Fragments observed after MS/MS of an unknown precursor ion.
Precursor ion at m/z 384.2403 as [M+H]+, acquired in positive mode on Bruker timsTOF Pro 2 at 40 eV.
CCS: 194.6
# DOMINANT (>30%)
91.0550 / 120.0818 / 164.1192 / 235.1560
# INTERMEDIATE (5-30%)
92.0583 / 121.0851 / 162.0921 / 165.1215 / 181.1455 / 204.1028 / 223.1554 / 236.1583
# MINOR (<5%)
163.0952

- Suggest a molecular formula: C21H29N5O2
- Elucidated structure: CC(=O)N(CCC(=O)NC1CCCn2nc(C(C)C)nc21)Cc1ccccc1
- Proposed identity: 3-(N-benzylacetamido)-N-[2-(propan-2-yl)-5H,6H,7H,8H-[1,2,4]triazolo[1,5-a]pyridin-8-yl]propanamide
